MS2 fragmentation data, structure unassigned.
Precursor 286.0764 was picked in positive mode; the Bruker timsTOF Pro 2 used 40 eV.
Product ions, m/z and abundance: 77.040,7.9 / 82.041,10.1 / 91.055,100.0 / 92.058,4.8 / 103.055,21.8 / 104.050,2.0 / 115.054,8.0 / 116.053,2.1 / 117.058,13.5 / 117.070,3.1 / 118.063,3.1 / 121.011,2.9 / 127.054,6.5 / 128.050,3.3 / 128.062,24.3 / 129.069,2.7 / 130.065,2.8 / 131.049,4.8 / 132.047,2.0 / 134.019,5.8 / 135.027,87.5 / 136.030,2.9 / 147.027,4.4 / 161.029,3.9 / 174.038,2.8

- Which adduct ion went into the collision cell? [M+H-CH3OH]+
- Neutral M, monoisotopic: 317.0946
- List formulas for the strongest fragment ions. 147.027 C9H7S+, 135.027 C8H7S+, 134.019 C8H6S+, 115.054 C9H7+, 103.055 C8H7+, 91.055 C7H7+, 82.041 C3H4N3+, 77.040 C6H5+
- The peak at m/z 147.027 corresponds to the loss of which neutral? C4H5N5O
- State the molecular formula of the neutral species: C14H15N5O2S
- Any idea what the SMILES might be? n1cnn(Cc2nnc(SCC(OC)c3ccccc3)o2)c1
